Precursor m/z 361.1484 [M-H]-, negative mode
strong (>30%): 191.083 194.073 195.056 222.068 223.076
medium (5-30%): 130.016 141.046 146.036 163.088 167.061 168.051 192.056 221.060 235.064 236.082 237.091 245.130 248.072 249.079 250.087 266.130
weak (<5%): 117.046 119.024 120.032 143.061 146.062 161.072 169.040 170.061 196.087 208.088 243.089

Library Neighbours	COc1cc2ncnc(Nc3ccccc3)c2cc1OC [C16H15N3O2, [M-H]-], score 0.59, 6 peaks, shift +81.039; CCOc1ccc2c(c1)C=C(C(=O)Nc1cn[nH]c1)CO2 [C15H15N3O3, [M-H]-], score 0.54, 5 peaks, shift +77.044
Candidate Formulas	C12H28ClFN4O3S (+0.6 ppm), C18H20F2N4O2 (+0.7 ppm), C23H23ClN2 (+1.9 ppm), C11H27ClN4O7 (-3.2 ppm); 77 CHNOPSFCl formulas within 10 ppm
Formula	C18H20F2N4O2
Precursor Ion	C18H19F2N4O2-
Fragments	266.130 C16H16N3O-, 249.079 C14H9N4O-, 195.056 C12H7N2O-, 194.073 C12H8N3-, 141.046 C9H5N2-
Groups	amide, tertiary amine, benzene ring, pyrazole
Smiles	O=C(Nc1cnn(-c2ccccc2)c1C(F)F)C1CN(C2CCOC2)C1
Instrument	Bruker timsTOF Pro 2
Collision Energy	40 eV
Ccs	191.5
